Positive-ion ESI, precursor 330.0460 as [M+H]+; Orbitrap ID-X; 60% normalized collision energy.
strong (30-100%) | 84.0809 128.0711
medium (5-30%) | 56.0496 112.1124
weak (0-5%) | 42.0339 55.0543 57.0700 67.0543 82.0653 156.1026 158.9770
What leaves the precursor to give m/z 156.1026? C4H3BrN2O. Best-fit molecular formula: C12H16BrN3O3. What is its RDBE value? 6. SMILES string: CCOC(=O)N1CCCC(Oc2ncc(Br)cn2)C1.
